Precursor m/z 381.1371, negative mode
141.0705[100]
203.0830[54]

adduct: [M+Cl]-
candidate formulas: C12H20F2N8O2 (-0.1 ppm), C14H23F5N2O2 (-0.8 ppm), C22H22N2O2 (-1.2 ppm), C11H24F2N4O6 (+3.8 ppm); 25 CHNOPSFCl formulas within 5 ppm
formula: C22H22N2O2
fragments: 203.0830 C11H11N2O2-; 141.0705 C11H9-
name: 2-methyl-N-{3-[(1-naphthylacetyl)amino]phenyl}propanamide
smiles: CC(C)C(=O)Nc1cccc(NC(=O)Cc2cccc3ccccc23)c1
instrument: Orbitrap ID-X
collision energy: NCE 60%
